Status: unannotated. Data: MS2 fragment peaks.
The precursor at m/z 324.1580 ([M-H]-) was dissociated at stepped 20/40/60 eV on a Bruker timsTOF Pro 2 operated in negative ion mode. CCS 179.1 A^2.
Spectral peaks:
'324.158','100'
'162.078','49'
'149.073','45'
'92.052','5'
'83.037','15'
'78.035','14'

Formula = C16H19N7O
Smiles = Cc1nc2ncnn2c(NCCC(=O)NCc2ccncc2)c1C
